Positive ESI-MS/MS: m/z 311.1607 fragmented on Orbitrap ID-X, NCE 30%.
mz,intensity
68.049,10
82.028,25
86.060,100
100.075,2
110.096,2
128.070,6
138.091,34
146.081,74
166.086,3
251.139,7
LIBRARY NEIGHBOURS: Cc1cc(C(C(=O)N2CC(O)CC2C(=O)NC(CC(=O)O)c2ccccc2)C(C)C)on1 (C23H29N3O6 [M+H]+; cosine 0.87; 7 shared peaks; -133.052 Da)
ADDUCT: [M+H]+
NEUTRAL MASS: 310.1529
CANDIDATE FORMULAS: C15H22N2O5 (+1.8 ppm), C13H27O6P (-3.6 ppm), C10H23ClN6O3 (+4.5 ppm), C13H27FN2OS2 (-4.7 ppm); 17 CHNOPSFCl formulas within 5 ppm
FORMULA: C15H22N2O5
PRECURSOR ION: C15H23N2O5+
FRAGMENTS: 146.081 C6H12NO3+, 138.091 C8H12NO+, 86.060 C4H8NO+
SMILES: COC(=O)C1CC(O)CN1C(=O)C(c1cc(C)no1)C(C)C
